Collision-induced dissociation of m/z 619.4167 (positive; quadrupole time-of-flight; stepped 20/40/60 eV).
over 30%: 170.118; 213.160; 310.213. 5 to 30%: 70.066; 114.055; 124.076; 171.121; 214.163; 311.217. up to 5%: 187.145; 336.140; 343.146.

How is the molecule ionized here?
[2M+H]+
What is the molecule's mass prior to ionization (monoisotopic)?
309.2052
What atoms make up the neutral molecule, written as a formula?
C16H27N3O3
Key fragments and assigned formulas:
310.213 C16H28N3O3+; 213.160 C11H21N2O2+; 187.145 C9H19N2O2+; 170.118 C9H16NO2+; 124.076 C7H10NO+; 114.055 C5H8NO2+; 70.066 C4H8N+
Best-matching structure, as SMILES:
C(C)(NC(=O)N1CCC(OCC(C)C)C1)c1c(C)noc1C
